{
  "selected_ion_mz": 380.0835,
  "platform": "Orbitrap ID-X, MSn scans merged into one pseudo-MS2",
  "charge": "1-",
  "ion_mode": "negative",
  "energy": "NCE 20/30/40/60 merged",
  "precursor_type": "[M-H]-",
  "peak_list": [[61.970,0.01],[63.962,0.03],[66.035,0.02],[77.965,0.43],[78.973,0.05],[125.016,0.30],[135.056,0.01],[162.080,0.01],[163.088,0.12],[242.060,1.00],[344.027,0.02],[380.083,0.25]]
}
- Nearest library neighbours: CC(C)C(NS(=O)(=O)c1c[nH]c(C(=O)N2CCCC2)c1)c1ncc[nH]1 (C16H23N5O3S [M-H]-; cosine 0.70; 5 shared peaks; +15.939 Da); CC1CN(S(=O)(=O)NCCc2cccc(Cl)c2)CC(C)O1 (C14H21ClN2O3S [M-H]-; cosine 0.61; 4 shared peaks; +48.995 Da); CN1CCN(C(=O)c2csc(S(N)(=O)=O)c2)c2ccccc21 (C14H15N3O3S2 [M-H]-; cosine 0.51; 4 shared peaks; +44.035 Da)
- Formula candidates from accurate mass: C16H20N3O4PS (-1.1 ppm), C17H20ClN3O3S (-1.6 ppm), C13H21FN3O5PS (-4.1 ppm); 75 CHNOPSFCl formulas within 5 ppm
- Which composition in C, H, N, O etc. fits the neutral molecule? C17H20ClN3O3S
- List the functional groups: lactam; sulfonamide; benzene ring; aryl chloride
- Connectivity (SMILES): CN1CCCn2cc(S(=O)(=O)NCCc3ccc(Cl)cc3)cc2C1=O
- What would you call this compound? N-[2-(4-CHLOROPHENYL)ETHYL]-2-METHYL-1-OXO-1H,2H,3H,4H,5H-PYRROLO[1,2-A][1,4]DIAZEPINE-8-SULFONAMIDE
